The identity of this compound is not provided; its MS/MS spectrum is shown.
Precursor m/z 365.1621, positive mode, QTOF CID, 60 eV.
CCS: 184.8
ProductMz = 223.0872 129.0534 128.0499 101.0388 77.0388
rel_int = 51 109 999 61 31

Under [M+H]+, neutral M equals 365.1621 - 1.0073 = 364.1548 Da.
76 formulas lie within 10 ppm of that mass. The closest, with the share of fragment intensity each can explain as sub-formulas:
C17H21FN4O4 +0.4 ppm, 96%
C13H20N10OS +1.6 ppm, 100%
C11H22FN8O3P +3.2 ppm, 100%
C20H20N4O3 +3.5 ppm, 100%
Result: C20H20N4O3 (+3.5 ppm, RDBE 13). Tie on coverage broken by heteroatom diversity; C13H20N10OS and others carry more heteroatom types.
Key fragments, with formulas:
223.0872 C14H11N2O+, loss of C6H10N2O2
128.0499 C9H6N+, loss of C11H15N3O3
77.0388 C6H5+, loss of C14H16N4O3; phenyl
Record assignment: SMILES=COCc1nnc(C23CCC2CCN3C(=O)c2ccc3ccccc3n2)o1; formula=C20H20N4O3
